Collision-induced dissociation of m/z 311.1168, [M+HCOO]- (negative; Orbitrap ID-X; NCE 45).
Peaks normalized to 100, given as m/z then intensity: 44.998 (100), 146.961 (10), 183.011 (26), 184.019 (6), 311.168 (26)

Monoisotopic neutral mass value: 266.1186
Formula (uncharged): C14H19ClN2O
